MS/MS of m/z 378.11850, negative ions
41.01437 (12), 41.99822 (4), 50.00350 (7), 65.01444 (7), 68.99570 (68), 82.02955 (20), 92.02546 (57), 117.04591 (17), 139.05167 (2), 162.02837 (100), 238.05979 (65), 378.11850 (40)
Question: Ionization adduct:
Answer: [M-H]-
Question: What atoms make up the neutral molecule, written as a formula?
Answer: C17H16F3N5O2
Question: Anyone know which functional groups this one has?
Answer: amide, lactam, aniline nitrogen, benzene ring, pyrimidine, trifluoromethyl
Question: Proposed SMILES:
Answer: O=C1CC(CNC(=O)c2cccc(Nc3nccc(C(F)(F)F)n3)c2)CN1
Question: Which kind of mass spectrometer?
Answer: Orbitrap ID-X, MSn scans merged into one pseudo-MS2
Question: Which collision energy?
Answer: NCE 20/40/45/60 merged
